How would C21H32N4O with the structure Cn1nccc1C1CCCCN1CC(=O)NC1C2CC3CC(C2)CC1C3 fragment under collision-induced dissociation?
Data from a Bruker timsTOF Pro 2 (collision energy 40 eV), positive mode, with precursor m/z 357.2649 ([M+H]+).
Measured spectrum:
Intense, >30% at m/z 135.117.
Moderate, 5-30% at m/z 178.135,149.108,93.070,107.086.
Faint, <5% at m/z 357.266,275.212,79.055.
CCS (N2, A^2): 193.2
